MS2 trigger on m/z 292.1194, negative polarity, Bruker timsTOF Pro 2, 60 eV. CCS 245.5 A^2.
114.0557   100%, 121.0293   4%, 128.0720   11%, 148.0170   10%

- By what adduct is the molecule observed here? [M-H]-
- What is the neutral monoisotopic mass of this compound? 293.1263
- Best-fit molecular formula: C15H19NO5
- Give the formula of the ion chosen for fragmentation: C15H18NO5-
- Write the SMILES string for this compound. COc1cccc(OC)c1CC(=O)N1CCCC1C(=O)O
- Name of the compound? (2R)-1-[2-(2,6-dimethoxyphenyl)acetyl]pyrrolidine-2-carboxylic acid
